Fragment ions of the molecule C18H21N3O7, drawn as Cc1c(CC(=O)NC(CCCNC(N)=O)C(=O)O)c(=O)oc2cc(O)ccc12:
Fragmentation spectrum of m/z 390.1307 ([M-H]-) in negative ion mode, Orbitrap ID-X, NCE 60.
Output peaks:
41.998 53
109.029 32
114.055 20
131.082 999
135.044 37
145.065 44
147.044 202
161.060 20
187.039 387
189.054 143
215.033 71
